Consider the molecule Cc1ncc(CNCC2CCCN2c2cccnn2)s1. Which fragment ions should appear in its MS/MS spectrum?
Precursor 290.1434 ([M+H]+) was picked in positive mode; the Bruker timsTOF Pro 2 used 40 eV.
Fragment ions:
strong (>30%): 112.022 [C5H6NS+] 162.103 [C9H12N3+]
medium (5-30%): 70.995 108.056 [C5H6N3+] 120.056 [C6H6N3+] 134.072 [C7H8N3+]
